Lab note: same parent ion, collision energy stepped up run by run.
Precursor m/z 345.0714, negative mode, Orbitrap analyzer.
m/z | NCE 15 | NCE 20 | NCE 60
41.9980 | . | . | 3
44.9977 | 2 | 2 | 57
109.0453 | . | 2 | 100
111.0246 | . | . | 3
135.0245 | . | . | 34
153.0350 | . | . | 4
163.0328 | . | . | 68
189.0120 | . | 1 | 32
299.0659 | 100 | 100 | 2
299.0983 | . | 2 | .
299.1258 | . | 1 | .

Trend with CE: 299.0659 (C16H12FN2OS-) dominant early, 109.0453 (C7H6F-) dominant late.
PRECURSOR_TYPE: [M+HCOO]-. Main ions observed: 299.0659 C16H12FN2OS-; 189.0120 C9H5N2OS-; 163.0328 C8H7N2S-; 109.0453 C7H6F-. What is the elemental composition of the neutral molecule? C16H13FN2OS. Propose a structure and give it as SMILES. Cc1nc2ccc(NC(=O)Cc3ccc(F)cc3)cc2s1.
